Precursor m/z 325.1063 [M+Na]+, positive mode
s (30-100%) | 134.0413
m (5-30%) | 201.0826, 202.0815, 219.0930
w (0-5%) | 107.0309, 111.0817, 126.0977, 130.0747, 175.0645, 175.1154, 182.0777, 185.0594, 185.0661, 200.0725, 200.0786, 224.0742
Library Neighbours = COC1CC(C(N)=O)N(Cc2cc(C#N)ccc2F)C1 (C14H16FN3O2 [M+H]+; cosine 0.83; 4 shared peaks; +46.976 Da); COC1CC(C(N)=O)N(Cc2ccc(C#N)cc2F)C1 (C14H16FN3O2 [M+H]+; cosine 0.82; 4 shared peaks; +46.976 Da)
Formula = C15H15FN4O2
Smiles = Cc1noc(C2CC(O)CN2Cc2ccc(F)cc2C#N)n1
Instrument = Bruker timsTOF Pro 2
Collision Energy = 40 eV
Ccs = 175.1
